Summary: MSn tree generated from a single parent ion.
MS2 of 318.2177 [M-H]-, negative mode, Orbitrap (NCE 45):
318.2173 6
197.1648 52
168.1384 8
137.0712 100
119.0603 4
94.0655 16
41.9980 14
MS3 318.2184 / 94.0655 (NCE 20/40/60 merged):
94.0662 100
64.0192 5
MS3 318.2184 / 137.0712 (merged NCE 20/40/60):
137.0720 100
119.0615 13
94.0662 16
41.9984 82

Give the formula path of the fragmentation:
C18H28N3O2-, minus C12H20N2O2 gives C6H8N-
C18H28N3O2-, minus C11H19NO gives C7H9N2O-
formula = C18H29N3O2
smiles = CCCCNC(=O)CC1CCN(C(=O)c2[nH]c(C)cc2C)CC1
